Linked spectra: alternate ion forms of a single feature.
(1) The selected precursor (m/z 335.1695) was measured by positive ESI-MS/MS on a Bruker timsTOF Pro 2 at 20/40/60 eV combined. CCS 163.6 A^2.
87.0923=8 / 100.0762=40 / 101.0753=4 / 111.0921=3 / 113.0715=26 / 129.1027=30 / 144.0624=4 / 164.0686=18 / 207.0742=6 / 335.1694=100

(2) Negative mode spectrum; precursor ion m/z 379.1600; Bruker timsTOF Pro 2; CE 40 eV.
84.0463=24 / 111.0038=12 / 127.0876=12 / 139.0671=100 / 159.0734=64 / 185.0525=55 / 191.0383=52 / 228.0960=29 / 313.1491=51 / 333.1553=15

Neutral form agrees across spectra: 334.1622 from 335.1695 as [M+H]+; 334.1618 from 379.1600 as [M+HCOO]-.
Empirical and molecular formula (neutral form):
C14H21F3N4O2
Fragment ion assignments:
from the [M+HCOO]- precursor, 333.1553 C14H20F3N4O2-, 159.0734 C7H9F2N2-, 139.0671 C7H8FN2-, 111.0038 C6HF2-, 84.0463 C4H6NO-
Deduced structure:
CN1CCN(C(=O)NCC23CNCC2(C(F)(F)F)C3)CCC1=O
